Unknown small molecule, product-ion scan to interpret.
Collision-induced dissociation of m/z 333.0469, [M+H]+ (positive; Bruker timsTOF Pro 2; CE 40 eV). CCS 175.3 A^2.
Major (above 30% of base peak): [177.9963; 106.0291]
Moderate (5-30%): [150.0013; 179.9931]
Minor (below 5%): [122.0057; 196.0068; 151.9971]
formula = C16H13ClN2O2S
smiles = Cc1ccc(N(C)C(=O)c2csc(-c3ccco3)n2)cc1Cl
